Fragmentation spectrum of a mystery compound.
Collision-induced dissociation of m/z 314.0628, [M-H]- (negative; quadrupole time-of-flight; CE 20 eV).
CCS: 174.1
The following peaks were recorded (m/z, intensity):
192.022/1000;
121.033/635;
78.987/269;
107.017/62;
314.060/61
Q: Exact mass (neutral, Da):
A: 315.0696
Q: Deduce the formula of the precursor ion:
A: C14H17ClNO3S-
Q: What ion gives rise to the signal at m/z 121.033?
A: C4H9O2S-
Q: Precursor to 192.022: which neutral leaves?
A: C4H10O2S
Q: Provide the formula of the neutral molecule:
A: C14H18ClNO3S
Q: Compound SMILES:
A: CCCS(=O)(=O)CC(=O)NC1CC1c1cccc(Cl)c1
